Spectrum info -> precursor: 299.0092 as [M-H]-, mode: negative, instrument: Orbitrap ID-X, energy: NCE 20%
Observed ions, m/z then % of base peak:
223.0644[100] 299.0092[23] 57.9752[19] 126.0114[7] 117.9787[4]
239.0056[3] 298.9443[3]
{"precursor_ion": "C12H12ClN2OS2-", "formula": "C12H13ClN2OS2", "smiles": "O=C(CCSC1=NCCS1)Nc1ccccc1Cl"}
